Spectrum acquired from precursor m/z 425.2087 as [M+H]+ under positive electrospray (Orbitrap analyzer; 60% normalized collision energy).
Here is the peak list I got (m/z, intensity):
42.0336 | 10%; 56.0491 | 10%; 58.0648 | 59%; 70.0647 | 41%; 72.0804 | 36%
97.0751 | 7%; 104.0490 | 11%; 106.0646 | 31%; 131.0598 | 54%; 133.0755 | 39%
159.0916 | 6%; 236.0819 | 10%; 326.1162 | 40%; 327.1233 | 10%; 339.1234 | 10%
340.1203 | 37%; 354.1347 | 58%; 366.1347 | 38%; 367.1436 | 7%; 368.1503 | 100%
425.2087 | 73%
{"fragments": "368.1503 C22H18N5O+, 354.1347 C21H16N5O+, 58.0648 C3H8N+", "formula": "C25H24N6O", "groups": "phenol, tertiary amine, aniline nitrogen, benzene ring, piperazine, imidazole", "name": "meta-Hoechst", "smiles": "CN1CCN(c2ccc3nc(-c4ccc5nc(-c6cccc(O)c6)[nH]c5c4)[nH]c3c2)CC1"}
